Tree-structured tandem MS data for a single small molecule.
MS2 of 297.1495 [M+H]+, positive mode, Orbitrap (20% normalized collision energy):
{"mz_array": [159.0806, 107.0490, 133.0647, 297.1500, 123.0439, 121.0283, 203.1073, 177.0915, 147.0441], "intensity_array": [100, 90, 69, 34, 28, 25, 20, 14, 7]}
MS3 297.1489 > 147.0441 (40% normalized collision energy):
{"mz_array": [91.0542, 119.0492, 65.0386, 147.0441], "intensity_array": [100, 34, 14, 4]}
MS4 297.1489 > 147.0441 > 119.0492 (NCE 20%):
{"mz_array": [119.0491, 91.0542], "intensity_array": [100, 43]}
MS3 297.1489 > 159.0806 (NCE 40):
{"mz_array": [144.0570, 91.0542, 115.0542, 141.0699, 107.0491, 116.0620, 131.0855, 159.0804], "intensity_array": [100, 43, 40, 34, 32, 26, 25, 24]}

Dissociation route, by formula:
C19H21O3+ -(C10H14O)-> C9H7O2+ -(CO)-> C8H7O+
C19H21O3+ -(C8H10O2)-> C11H11O+
Formula	C19H20O3
Class	Linear diarylheptanoids
Smiles	O=C(C=Cc1ccc(O)cc1)CCCCc1ccc(O)cc1
